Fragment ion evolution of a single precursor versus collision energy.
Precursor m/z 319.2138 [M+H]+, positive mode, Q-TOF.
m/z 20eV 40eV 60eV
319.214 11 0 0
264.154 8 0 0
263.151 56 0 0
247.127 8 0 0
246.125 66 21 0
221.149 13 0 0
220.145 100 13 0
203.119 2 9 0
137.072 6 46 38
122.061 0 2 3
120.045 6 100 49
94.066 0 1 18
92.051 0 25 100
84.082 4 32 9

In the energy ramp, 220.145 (C12H18N3O+) starts as the base peak and 92.051 (C6H6N+) ends as it.
Q: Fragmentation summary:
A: 263.151 C13H19N4O2+, 246.125 C13H16N3O2+, 220.145 C12H18N3O+, 137.072 C7H9N2O+, 120.045 C7H6NO+, 94.066 C6H8N+, 92.051 C6H6N+, 84.082 C5H10N+
Q: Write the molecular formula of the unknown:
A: C17H26N4O2
Q: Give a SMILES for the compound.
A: Cc1cncc(C(=O)NC2CCN(C(=O)NC(C)(C)C)CC2)c1
Q: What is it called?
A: N-[1-(tert-butylcarbamoyl)piperidin-4-yl]-5-methylpyridine-3-carboxamide
